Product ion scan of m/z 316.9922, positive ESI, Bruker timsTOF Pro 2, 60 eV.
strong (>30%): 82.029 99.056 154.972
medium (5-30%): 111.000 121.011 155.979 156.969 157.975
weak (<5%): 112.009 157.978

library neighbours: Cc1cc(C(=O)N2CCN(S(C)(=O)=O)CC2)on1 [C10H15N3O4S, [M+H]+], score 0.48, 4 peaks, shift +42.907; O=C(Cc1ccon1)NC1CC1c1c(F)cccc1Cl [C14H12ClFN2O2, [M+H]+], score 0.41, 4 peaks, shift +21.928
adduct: [M+H]+
formula: C12H10Cl2N2O2S
fragments: 155.979 C7H5ClS+, 154.972 C7H4ClS+, 121.011 C7H5S+, 111.000 C6H4Cl+, 99.056 C4H7N2O+, 82.029 C4H4NO+
smiles: Cc1cc(NC(=O)CSc2c(Cl)cccc2Cl)on1
